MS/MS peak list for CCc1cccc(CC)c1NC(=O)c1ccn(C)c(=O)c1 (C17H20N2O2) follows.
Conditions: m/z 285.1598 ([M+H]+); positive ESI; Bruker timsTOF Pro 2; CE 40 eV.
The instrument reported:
m/e;int;label
237.1028;100;C15H13N2O+
109.0524;86;C6H7NO+
267.1497;79;C17H19N2O+
252.1261;72;C16H16N2O+
110.0602;69;C6H8NO+
126.0554;63;
251.1181;49;C16H15N2O+
136.0399;44;C7H6NO2+
80.0494;41;C5H6N+
108.0445;36;C6H6NO+
84.0444;26;
239.1168;22;C15H15N2O+
241.1333;22;C15H17N2O+
257.1295;19;C15H17N2O2+
227.1186;16;C14H15N2O+
105.0699;15;C8H9+
Collision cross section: 168.7
